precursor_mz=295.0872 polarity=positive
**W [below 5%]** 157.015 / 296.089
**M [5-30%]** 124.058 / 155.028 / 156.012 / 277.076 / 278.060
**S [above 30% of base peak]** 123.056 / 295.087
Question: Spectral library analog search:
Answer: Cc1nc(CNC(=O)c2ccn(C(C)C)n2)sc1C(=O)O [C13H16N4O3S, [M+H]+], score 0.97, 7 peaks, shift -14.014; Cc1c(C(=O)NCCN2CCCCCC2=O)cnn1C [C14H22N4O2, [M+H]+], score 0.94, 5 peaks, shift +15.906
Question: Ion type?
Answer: [M+H]+
Question: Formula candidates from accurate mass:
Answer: C14H15ClF4 (+0.3 ppm), C20H10N2O (+2.1 ppm), C10H16F5O2P (-3.0 ppm), C12H14N4O3S (+4.3 ppm); 51 CHNOPSFCl formulas within 10 ppm
Question: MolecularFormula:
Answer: C12H14N4O3S
Question: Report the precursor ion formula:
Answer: C12H15N4O3S+
Question: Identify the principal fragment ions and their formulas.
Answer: 156.012 C6H6NO2S+, 155.028 C6H7N2OS+, 123.056 C6H7N2O+
Question: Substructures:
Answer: carboxylic acid; amide; pyrazole; thiazole
Question: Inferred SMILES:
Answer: O=C(NCc1nc(C)c(C(=O)O)s1)c1cc(C)n(C)n1
Question: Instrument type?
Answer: Bruker timsTOF Pro 2
Question: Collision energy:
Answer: 20 eV
